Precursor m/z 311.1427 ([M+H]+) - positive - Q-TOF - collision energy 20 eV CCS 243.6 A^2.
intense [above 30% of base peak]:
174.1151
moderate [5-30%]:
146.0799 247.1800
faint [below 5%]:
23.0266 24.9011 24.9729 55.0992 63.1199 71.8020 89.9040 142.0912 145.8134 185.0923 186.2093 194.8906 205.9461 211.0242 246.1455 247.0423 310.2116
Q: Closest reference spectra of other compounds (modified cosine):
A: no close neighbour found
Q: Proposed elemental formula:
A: C15H22N2O3S
Q: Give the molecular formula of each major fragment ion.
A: 174.1151 C11H14N2+
Q: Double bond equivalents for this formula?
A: 6
Q: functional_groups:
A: methoxy; aniline nitrogen; sulfonamide; benzene ring
Q: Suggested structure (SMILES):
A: COC(C)CS(=O)(=O)N1CCN(C2CC2)c2ccccc21
Q: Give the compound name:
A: 1-cyclopropyl-4-(2-methoxypropanesulfonyl)-1,2,3,4-tetrahydroquinoxaline
